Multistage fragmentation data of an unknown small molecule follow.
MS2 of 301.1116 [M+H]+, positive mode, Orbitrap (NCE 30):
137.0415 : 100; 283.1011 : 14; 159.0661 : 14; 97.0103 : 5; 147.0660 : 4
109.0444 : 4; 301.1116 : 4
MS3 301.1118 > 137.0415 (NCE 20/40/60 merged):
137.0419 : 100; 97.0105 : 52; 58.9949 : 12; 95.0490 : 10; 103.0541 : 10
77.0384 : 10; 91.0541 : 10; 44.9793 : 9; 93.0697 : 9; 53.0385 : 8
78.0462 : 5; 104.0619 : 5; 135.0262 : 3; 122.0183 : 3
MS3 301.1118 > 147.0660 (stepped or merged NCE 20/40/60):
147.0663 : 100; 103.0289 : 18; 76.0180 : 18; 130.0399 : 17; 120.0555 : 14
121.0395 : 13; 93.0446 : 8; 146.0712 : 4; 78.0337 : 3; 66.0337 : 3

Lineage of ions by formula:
C15H17N4OS+ -(C7H8N4O)-> C8H9S+
C15H17N4OS+ -(C8H10OS)-> C7H7N4+
Question: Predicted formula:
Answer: C15H16N4OS
Question: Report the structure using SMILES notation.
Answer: CC(O)(CNc1ncnc2cnccc12)Cc1ccsc1
